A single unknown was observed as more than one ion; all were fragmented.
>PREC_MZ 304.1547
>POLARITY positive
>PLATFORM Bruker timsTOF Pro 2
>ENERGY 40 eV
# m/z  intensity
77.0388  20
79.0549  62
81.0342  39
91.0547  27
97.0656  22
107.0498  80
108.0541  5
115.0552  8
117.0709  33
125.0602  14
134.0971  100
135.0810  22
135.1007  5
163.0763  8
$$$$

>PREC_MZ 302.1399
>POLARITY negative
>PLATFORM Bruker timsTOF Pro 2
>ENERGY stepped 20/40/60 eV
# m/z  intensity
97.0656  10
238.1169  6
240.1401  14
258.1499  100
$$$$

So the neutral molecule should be 303.1474 from 304.1547 as [M+H]+; 303.1472 from 302.1399 as [M-H]-.
1. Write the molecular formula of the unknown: C17H21NO4
2. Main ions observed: from the [M+H]+ precursor, 134.0971 C9H12N+; 117.0709 C9H9+; 107.0498 C7H7O+; 81.0342 C5H5O+; 79.0549 C6H7+
3. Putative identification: 2-({7-oxabicyclo[2.2.1]heptan-2-yl}formamido)-2-phenylbutanoic acid
4. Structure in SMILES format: CCC(NC(=O)C1CC2CCC1O2)(C(=O)O)c1ccccc1
